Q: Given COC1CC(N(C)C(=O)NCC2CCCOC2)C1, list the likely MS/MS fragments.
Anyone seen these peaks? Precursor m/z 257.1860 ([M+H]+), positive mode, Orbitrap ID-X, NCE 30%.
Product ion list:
85.0644 1.00 C5H9O+ / 116.1067 0.60 C6H14NO+ / 84.0804 0.20 C5H10N+ / 142.0861 0.17 C7H12NO2+ / 55.0540 0.12 C4H7+ / 257.1864 0.08 C13H25N2O3+ / 97.0645 0.05 C6H9O+
